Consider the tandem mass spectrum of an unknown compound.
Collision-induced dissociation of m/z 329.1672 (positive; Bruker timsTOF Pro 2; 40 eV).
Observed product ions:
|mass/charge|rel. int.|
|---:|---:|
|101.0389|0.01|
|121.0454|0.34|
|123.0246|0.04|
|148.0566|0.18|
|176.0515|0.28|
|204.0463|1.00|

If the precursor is [M+H]+, then M = 329.1672 - 1.0073 = 328.1599 Da.
Elemental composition C19H21FN2O2 (+3.7 ppm, RDBE 10), picked from 42 formulas within 10 ppm.
The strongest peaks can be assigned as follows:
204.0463 C11H7FNO2+, loss of C8H15N
176.0515 C10H7FNO+, loss of C9H15NO
148.0566 C9H7FN+, loss of C10H15NO2
Substructures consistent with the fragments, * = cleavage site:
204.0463 *C(=O)Cc1coc(-c2ccc(F)cc2)n1
176.0515 *Cc1coc(-c2ccc(F)cc2)n1
Result: 1-(2-cyclopropyl-3,3-dimethylazetidin-1-yl)-2-[2-(4-fluorophenyl)-1,3-oxazol-4-yl]ethan-1-one | C19H21FN2O2 | CC1(C)CN(C(=O)Cc2coc(-c3ccc(F)cc3)n2)C1C1CC1
